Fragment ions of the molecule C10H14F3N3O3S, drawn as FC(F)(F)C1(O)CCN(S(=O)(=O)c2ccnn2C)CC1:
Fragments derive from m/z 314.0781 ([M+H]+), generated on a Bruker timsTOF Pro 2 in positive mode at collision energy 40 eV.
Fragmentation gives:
Mass       intensity
132.0627   999
145.0075   885
83.0605    808
314.0780   733
152.0691   703
168.0639   488
103.0362   359
82.0526    336
81.0450    322
150.0533   321
97.0403    201
130.0475   125
83.0295    89
123.0428   88
109.9911   87
77.0198    68
82.0651    60
80.0497    57
250.1196   47
112.0565   47
